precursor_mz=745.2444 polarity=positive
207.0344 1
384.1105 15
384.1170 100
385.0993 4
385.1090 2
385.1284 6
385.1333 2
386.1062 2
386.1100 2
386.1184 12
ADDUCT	[2M+Na]+
FORMULA	C15H21F2N3O3S
INSTRUMENT	Bruker timsTOF Pro 2
COLLISION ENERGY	40 eV
CCS	251.6
